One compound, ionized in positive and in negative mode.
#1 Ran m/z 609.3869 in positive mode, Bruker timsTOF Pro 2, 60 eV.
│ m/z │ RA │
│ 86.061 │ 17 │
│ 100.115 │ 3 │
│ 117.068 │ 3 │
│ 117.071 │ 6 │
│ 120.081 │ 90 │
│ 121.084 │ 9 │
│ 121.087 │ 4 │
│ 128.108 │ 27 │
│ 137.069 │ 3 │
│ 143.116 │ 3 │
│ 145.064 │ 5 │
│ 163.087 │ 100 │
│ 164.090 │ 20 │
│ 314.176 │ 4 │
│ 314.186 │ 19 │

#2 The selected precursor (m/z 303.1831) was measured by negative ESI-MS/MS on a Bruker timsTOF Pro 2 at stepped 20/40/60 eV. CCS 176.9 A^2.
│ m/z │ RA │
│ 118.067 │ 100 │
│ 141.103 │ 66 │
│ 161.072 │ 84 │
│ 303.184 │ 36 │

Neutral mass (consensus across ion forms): 304.1898 from 609.3869 as [2M+H]+; 304.1904 from 303.1831 as [M-H]-
formula: C16H24N4O2
fragments: from the [2M+H]+ precursor, 163.087 C9H11N2O+, 128.108 C7H14NO+, 120.081 C8H10N+, 86.061 C4H8NO+
smiles: CC(NC(=O)NC1CCCCC1)c1ccc(NC(N)=O)cc1
name: 1-{1-[4-(carbamoylamino)phenyl]ethyl}-3-cyclohexylurea
